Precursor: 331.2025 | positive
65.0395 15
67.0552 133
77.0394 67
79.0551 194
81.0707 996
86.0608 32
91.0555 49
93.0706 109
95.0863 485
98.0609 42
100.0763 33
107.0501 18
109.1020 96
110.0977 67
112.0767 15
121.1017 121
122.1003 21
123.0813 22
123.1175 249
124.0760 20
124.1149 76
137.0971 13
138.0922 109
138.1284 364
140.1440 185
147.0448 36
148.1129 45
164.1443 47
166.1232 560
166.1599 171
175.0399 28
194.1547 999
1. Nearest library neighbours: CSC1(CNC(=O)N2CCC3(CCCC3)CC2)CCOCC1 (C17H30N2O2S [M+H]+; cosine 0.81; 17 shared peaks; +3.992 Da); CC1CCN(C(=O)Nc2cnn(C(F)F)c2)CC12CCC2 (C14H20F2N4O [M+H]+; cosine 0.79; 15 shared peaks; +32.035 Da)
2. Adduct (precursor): [M+H]+
3. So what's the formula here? C19H26N2O3
4. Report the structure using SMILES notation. NC(=O)c1cccc(OCCC(=O)N2CCC3(CCCC3)CC2)c1
5. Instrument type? Bruker timsTOF Pro 2
6. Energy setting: 60 eV
7. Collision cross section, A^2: 175.2
